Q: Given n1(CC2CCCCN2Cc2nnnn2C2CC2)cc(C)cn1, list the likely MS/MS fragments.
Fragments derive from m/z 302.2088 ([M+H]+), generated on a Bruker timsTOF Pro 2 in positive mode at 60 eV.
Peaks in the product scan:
82.0653:100[C5H8N+] 110.0968:87[C7H12N+] 94.0653:9[C6H8N+] 95.0721:6[C6H9N+] 79.0541:5[C6H7+] 81.0697:5[C6H9+] 95.0607:4[C5H7N2+] 77.0386:3[C6H5+] 68.0497:2[C4H6N+] 83.0607:2[C4H7N2+] 80.0496:2[C5H6N+]
